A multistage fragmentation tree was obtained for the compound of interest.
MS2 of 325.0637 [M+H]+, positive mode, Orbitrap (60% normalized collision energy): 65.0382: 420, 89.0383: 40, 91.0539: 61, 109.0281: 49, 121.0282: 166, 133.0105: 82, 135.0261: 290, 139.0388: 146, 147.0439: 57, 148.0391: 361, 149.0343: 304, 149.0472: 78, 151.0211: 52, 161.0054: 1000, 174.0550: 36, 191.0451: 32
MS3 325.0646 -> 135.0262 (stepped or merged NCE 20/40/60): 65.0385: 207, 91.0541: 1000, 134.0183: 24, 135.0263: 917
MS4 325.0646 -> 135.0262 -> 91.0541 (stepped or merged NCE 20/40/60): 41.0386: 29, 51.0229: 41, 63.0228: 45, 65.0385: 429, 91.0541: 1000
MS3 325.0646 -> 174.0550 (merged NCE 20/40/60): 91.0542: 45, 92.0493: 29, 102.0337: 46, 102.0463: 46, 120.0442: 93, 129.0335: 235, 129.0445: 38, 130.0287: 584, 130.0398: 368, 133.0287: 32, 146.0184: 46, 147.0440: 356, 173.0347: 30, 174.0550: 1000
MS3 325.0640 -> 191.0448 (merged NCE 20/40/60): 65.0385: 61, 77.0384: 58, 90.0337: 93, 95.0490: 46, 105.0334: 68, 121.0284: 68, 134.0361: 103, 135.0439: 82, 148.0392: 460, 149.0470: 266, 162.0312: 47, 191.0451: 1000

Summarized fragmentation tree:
C17H13N2O3S+ -(C9H6N2O3)-> C8H7S+ -(CS)-> C7H7+
C17H13N2O3S+ -(C8H6S)-> C9H7N2O3+
- Give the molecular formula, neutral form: C17H12N2O3S
- Resolved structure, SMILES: O=C(NN=Cc1ccc2c(c1)OCO2)c1csc2ccccc12
- Record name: N'-(1,3-benzodioxol-5-ylmethylene)-1-benzothiophene-3-carbohydrazide
